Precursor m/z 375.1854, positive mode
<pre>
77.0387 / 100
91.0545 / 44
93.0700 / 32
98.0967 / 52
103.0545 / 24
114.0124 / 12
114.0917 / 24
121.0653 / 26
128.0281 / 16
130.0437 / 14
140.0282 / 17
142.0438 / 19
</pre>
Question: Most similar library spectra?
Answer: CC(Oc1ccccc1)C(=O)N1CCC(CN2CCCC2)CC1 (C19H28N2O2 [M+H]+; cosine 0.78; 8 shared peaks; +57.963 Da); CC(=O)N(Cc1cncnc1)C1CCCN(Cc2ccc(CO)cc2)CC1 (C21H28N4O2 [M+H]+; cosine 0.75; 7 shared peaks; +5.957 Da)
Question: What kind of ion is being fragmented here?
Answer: [M+H]+
Question: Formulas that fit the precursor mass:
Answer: C12H26N10S2 (-0.6 ppm), C19H26N4O2S (+1.3 ppm), C16H27FN4O3S (-1.8 ppm), C12H31N4O5PS (+7.6 ppm), C24H26N2S (-9.5 ppm); 79 CHNOPSFCl formulas within 10 ppm
Question: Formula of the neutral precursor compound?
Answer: C19H26N4O2S
Question: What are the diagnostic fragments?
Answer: 77.0387 = phenyl
Question: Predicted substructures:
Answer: lactam; thioether; benzene ring
Question: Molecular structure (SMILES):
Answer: CCn1c(CN2CCCCCC2=O)nnc1SCCOc1ccccc1
Question: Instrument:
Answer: Bruker timsTOF Pro 2
Question: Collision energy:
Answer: 60 eV
Question: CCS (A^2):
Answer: 192.3
